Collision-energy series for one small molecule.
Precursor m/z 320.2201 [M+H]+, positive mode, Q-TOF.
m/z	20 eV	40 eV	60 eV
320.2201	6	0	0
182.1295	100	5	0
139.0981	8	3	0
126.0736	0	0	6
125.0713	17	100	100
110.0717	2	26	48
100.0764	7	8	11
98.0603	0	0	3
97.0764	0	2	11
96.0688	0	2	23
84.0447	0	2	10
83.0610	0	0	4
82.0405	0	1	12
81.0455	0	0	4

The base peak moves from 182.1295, C9H16N3O+, at the lowest energy to 125.0713, C6H9N2O+, at the highest.
Peak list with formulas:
182.1295 C9H16N3O+, 125.0713 C6H9N2O+, 110.0717 C5H8N3+, 100.0764 C5H10NO+, 97.0764 C5H9N2+, 96.0688 C5H8N2+, 84.0447 C4H6NO+, 82.0405 C3H4N3+
Proposed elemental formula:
C15H25N7O
In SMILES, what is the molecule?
CN1CCOC(CNCc2cnn(CC)n2)C1c1cncn1C
